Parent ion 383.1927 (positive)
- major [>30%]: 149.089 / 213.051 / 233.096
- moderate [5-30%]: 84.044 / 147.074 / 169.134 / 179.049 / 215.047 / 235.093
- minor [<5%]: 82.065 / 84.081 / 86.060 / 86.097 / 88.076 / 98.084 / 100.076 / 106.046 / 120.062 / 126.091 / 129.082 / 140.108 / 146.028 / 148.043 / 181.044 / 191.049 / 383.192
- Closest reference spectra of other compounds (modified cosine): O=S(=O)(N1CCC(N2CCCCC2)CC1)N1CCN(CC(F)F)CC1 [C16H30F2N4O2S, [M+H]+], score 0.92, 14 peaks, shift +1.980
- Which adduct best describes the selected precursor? [M+H]+
- Anyone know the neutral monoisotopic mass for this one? 382.1850
- Based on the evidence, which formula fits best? C15H28F2N4O3S
- Which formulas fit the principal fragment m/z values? 233.096 C9H17N2O3S+; 169.134 C9H17N2O+; 149.089 C6H11F2N2+; 148.043 C5H10NO2S+; 147.074 C6H9F2N2+; 86.060 C4H8NO+; 84.081 C5H10N+; 84.044 C4H6NO+
- RDB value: 3
- Predicted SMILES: O=S(=O)(N1CCC(N2CCOCC2)CC1)N1CCN(CC(F)F)CC1
- Which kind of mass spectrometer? Bruker timsTOF Pro 2
- Which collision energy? 40 eV
- Collision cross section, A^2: 185.6
